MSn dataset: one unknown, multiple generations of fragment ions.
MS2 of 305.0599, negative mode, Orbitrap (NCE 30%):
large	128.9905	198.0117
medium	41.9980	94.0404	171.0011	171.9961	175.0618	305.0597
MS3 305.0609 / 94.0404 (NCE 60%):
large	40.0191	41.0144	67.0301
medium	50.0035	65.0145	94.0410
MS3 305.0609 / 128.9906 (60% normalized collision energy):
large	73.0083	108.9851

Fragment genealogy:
C14H11ClFN4O-, minus C10H7ClFNO gives C4H4N3-
C14H11ClFN4O-, minus C8H8N4O gives C6H3ClF-
ADDUCT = [M-H]-
FORMULA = C14H12ClFN4O
SMILES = O=C(NC1CN(c2cnccn2)C1)c1cc(F)cc(Cl)c1
